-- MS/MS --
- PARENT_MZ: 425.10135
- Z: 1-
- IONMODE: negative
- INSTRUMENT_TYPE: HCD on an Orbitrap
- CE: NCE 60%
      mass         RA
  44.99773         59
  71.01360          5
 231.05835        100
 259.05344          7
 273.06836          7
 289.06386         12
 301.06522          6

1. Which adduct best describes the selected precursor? [M+HCOO]-
2. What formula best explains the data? C19H21ClO6
3. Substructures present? phenol, alcohol, benzene ring, aryl chloride
4. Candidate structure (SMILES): OCC1OC(c2ccc(Cl)c(Cc3ccc(O)cc3)c2)C(O)C(O)C1O
